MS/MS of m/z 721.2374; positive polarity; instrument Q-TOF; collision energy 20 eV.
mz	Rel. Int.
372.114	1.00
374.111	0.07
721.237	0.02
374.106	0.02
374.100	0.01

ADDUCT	[2M+Na]+
FORMULA	C20H19N3OS
FRAGMENTS	372.114 C20H19N3NaOS+
